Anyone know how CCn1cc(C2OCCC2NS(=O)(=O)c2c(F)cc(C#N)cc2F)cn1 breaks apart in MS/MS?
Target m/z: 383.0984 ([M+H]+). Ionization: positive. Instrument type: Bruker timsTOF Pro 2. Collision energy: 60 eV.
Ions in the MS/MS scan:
strong (>30%): 84.044 97.041 97.077 125.072 154.010
medium (5-30%): 69.045 81.045 126.016
Collision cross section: 187.9
